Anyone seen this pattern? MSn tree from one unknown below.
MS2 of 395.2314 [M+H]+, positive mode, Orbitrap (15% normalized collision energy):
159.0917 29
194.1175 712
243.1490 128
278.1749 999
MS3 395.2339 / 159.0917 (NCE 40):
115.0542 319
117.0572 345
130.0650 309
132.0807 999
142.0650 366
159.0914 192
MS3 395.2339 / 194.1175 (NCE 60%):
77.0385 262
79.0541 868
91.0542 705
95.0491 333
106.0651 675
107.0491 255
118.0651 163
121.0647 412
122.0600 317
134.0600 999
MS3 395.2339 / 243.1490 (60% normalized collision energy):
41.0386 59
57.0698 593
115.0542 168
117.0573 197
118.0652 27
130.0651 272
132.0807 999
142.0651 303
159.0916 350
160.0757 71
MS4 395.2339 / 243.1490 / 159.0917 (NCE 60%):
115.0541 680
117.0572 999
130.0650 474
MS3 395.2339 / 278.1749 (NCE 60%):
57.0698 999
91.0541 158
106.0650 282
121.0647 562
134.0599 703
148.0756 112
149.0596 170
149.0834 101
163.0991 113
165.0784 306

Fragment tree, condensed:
C24H31N2O3+, minus C14H20O3 gives C10H11N2+
C24H31N2O3+, minus C13H15NO gives C11H16NO2+
C24H31N2O3+, minus C9H12O2 gives C15H19N2O+, minus C5H8O gives C10H11N2+
C24H31N2O3+, minus C8H7N gives C16H24NO3+
FORMULA	C24H30N2O3
SMILES	CCOc1ccc(C(CNC(=O)CC(C)C)c2c[nH]c3ccccc23)cc1OC
